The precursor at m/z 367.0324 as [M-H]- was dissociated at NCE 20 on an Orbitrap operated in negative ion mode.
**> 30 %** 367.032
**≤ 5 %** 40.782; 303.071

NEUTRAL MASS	368.0398
CANDIDATE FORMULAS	C16H14ClFN2O3S (-0.3 ppm), C13H8F3N6O2P (-0.5 ppm), C10H15ClFN6O2PS (+2.6 ppm), C9H17Cl2F2N4O3P (+3.6 ppm); 90 CHNOPSFCl formulas within 5 ppm
FORMULA	C16H14ClFN2O3S
SMILES	S(=O)(=O)(Nc1ccc2c(c1)CN(C(C)=O)C2)c1cc(F)cc(Cl)c1
